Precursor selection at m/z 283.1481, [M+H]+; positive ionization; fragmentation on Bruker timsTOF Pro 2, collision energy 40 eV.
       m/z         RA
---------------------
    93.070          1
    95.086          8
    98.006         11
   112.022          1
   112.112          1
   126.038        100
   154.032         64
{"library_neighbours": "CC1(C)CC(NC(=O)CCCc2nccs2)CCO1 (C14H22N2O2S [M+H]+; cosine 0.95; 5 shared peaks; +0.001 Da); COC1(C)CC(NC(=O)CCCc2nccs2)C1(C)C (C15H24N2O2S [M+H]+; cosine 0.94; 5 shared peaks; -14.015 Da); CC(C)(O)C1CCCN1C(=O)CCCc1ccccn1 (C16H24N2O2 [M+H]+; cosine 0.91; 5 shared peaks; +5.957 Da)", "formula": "C14H22N2O2S", "fragments": "154.032 C7H8NOS+; 126.038 C6H8NS+; 98.006 C4H4NS+", "rdbe": "5", "groups": "amide; alcohol; thiazole", "smiles": "O=C(CCCc1nccs1)NCC1CCCCC1O"}
